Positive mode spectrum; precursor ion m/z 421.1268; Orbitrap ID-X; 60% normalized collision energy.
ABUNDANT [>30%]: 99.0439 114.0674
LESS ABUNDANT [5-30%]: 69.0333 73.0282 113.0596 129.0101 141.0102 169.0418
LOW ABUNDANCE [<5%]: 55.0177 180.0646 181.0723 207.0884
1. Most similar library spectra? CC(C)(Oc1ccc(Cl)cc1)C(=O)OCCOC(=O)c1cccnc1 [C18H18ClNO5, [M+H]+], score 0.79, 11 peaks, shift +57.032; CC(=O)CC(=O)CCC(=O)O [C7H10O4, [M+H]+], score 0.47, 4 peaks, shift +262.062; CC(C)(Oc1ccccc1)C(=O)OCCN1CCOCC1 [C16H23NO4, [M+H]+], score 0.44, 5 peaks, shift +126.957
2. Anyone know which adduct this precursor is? [M+H]+
3. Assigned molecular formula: C19H21ClN4O5
4. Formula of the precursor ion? C19H22ClN4O5+
5. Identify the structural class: Imidazopyrimidines / Purines and purine derivatives
6. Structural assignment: c12ncn(CCOC(=O)C(C)(C)Oc3ccc(Cl)cc3)c1c(=O)n(C)c(=O)n2C
7. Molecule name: Etofylline clofibrate
